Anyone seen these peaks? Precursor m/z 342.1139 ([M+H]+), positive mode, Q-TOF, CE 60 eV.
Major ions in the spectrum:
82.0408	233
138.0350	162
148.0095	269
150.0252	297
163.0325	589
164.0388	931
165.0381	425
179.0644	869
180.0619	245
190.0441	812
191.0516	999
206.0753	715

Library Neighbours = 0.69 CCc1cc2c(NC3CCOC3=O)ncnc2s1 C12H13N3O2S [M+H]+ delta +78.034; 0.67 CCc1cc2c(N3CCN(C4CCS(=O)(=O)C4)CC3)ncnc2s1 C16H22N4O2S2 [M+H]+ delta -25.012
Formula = C15H15N7OS
Fragments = 206.0753 C10H12N3S+; 190.0441 C9H8N3S+; 163.0325 C8H7N2S+; 150.0252 C7H6N2S+; 148.0095 C7H4N2S+
Smiles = n12cc[nH]c(=O)c1nnc2C(C)Nc1ncnc2sc(CC)cc12
Name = 3-[1-({6-ethylthieno[2,3-d]pyrimidin-4-yl}amino)ethyl]-7H,8H-[1,2,4]triazolo[4,3-a]pyrazin-8-one
